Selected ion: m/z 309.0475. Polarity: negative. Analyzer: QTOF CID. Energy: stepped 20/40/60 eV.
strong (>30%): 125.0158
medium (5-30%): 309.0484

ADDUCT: [M-H]-
NEUTRAL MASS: 310.0543
CANDIDATE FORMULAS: C14H12ClF5 (0.0 ppm), C14H15ClN2O2S (+1.6 ppm), C12H14N4O2S2 (-3.4 ppm); 81 CHNOPSFCl formulas within 10 ppm
FORMULA: C14H15ClN2O2S
SMILES: Cc1ncsc1CN(C)Cc1c(Cl)cccc1C(=O)O
